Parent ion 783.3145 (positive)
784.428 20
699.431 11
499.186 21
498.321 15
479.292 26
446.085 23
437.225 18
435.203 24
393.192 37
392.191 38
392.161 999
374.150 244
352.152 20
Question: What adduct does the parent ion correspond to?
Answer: [2M+H]+
Question: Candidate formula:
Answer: C22H21N3O4
Question: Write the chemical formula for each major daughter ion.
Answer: 392.161 C22H22N3O4+, 374.150 C22H20N3O3+
Question: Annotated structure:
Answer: CC1(c2ccccc2)CN(C(=O)c2cc(C(=O)O)nn2-c2ccccc2)CCO1
Question: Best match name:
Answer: 5-(2-methyl-2-phenylmorpholine-4-carbonyl)-1-phenyl-1H-pyrazole-3-carboxylic acid
Question: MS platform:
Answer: Bruker timsTOF Pro 2
Question: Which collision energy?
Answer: 20/40/60 eV combined
Question: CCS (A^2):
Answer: 280.8
